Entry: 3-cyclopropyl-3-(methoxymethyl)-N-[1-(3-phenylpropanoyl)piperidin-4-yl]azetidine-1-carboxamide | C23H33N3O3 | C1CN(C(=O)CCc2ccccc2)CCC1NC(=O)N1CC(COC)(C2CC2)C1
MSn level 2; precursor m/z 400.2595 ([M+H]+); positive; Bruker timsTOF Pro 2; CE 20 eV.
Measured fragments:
93.0703 4
127.0873 2
142.1236 100
168.1027 10
215.1545 16
259.1444 56
400.2606 89
